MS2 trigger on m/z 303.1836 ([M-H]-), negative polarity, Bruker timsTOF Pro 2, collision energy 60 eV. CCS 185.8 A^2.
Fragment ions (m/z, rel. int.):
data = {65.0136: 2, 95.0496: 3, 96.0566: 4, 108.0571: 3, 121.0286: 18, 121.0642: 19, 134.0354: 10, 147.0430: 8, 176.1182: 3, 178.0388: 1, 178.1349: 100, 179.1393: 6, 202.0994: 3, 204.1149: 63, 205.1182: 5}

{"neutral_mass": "304.1899", "precursor_ion": "C16H23N4O2-", "fragments": "204.1149 C11H14N3O-, 202.0994 C11H12N3O-, 178.1349 C10H16N3-, 176.1182 C10H14N3-, 134.0354 C6H4N3O-, 108.0571 C5H6N3-, 96.0566 C4H6N3-", "formula": "C16H24N4O2", "rdbe": "7", "groups": "amide; lactam; pyrazole", "smiles": "O=C(CN1CCCC1=O)Nc1cc(C2CCCCCC2)[nH]n1"}
